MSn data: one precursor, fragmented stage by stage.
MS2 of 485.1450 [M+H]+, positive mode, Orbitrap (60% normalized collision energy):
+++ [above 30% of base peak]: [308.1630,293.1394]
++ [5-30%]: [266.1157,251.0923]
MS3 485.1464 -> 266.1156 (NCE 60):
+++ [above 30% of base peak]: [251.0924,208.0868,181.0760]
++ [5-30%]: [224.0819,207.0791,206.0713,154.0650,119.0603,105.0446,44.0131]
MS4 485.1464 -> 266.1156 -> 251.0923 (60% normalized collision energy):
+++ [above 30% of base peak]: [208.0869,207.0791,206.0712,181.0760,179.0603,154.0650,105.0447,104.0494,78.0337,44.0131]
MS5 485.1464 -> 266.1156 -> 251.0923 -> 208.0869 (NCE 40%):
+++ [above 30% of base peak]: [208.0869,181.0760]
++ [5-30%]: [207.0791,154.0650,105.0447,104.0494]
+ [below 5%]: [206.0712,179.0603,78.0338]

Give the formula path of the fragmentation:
C24H23F2N4O3S+ -(C9H9F2O2S)-> C15H14N4O+ -(CH3)-> C14H11N4O+ -(CHNO)-> C13H10N3+
Formula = C24H22F2N4O3S
Name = 4-[5-(3,5-DIFLUOROBENZENESULFONAMIDO)-1-METHYL-1H-1,3-BENZODIAZOL-2-YL]-N-(PROPAN-2-YL)BENZAMIDE
Smiles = CC(C)NC(=O)c1ccc(-c2nc3cc(NS(=O)(=O)c4cc(F)cc(F)c4)ccc3n2C)cc1
